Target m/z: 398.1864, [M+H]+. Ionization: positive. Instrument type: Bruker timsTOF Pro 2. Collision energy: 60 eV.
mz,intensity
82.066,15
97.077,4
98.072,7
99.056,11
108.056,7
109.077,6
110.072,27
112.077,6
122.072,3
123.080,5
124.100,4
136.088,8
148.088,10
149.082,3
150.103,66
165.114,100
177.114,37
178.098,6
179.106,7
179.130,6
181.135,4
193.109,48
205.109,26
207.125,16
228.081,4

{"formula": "C17H27N5O4S", "smiles": "Cn1nccc1N1CCCC(N(CC(=O)NCC2CCC2)S(C)(=O)=O)C1=O"}
